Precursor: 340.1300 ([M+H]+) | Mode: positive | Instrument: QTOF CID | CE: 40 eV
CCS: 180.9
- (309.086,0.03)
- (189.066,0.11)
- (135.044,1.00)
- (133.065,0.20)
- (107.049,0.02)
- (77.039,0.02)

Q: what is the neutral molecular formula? C18H17N3O4
SMILES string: CNC(=O)c1cccc(OCc2nnc(-c3ccc(OC)cc3)o2)c1
Annotated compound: 3-{[5-(4-methoxyphenyl)-1,3,4-oxadiazol-2-yl]methoxy}-N-methylbenzamide
